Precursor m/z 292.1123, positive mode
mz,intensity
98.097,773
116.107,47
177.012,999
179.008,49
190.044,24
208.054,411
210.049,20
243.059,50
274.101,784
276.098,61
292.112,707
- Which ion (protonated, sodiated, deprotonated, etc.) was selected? [M+H]+
- Possible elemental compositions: C11H15F6NO (-2.6 ppm), C14H17N3O2S (+3.0 ppm), C11H21ClF3NS (+5.1 ppm), C10H17N3O7 (-5.6 ppm); 35 CHNOPSFCl formulas within 10 ppm
- What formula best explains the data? C14H17N3O2S
- Annotate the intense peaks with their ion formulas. 274.101 C14H16N3OS+, 243.059 C13H11N2OS+, 208.054 C9H10N3OS+, 177.012 C8H5N2OS+, 98.097 C6H12N+
- Mass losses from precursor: H2O (water) to 274.101
- What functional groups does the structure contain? amide, alcohol, thiophene, pyrazole
- Best-matching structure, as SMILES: CN(C(=O)c1cc(-c2cccs2)n[nH]1)C1CCCC1O
- Instrument: Bruker timsTOF Pro 2
- Energy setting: 20 eV
- Collision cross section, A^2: 168.0
